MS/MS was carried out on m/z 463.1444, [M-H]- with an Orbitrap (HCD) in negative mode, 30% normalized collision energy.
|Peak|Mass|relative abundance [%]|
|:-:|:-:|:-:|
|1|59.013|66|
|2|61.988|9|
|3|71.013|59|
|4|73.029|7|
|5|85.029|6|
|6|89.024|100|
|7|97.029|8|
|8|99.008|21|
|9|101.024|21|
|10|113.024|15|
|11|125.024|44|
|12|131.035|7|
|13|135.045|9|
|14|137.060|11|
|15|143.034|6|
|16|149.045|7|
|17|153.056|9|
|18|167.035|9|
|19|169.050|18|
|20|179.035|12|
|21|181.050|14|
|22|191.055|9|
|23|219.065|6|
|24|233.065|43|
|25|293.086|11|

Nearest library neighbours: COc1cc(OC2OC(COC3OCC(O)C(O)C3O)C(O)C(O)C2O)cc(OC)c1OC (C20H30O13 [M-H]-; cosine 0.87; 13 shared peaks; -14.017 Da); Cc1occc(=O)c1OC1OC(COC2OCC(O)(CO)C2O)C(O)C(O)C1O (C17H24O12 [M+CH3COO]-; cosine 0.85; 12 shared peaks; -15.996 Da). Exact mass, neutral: 464.1530. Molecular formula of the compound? C19H28O13. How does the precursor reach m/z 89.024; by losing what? C16H22O10. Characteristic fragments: 113.024 = hexuronic-acid or hexose ring fragment; 59.013 = acetate or sugar cross-ring ion. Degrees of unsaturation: 6. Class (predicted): Carbohydrates and carbohydrate conjugates. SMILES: COc1cc(OC2OC(COC3OCC(O)(CO)C3O)C(O)C(O)C2O)cc(OC)c1O.
